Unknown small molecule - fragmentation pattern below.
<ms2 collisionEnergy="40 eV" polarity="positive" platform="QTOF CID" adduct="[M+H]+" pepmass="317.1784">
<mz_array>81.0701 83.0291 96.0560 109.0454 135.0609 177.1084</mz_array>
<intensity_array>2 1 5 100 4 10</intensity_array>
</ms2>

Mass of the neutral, [M+H]+ basis: 317.1784 - 1.0073 = 316.1711 Da
Tolerance 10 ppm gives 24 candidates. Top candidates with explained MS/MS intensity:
C14H22F2N4O2 +0.1 ppm, 100%
C17H21FN4O +3.7 ppm, 100%
C10H18F2N10 +8.6 ppm, 100%
C12H24N6O2S +9.4 ppm, 100%
No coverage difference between C17H21FN4O and C10H18F2N10 was observed; formula = C17H21FN4O (+3.7 ppm, RDBE 9).
Reading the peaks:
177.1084 C12H14F+, loss of C5H8N4O
135.0609 C9H8F+, loss of C8H14N4O
109.0454 C7H6F+, loss of C10H16N4O; fluorobenzyl
96.0560 C4H6N3+, loss of C13H16FNO
Pretty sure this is CC(NC(=O)C1(c2ccc(F)cc2)CCCCC1)c1nc[nH]n1 - formula checks out as C17H21FN4O.
